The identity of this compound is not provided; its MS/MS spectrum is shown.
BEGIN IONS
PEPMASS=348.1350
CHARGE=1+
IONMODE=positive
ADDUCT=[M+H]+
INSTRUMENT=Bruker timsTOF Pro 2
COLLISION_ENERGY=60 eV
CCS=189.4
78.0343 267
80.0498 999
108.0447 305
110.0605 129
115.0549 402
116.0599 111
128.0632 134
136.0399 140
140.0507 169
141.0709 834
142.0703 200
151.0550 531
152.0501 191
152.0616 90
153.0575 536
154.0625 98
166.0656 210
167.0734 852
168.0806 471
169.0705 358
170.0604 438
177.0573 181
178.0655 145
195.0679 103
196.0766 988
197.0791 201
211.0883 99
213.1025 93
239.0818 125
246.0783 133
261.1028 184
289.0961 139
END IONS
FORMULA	C20H17N3O3
GROUPS	amide; benzene ring; pyridine
NAME	N-[6-(2,3-dihydro-1-benzofuran-5-yl)pyridin-2-yl]-1-methyl-2-oxo-1,2-dihydropyridine-4-carboxamide
SMILES	Cn1ccc(C(=O)Nc2cccc(-c3ccc4c(c3)CCO4)n2)cc1=O
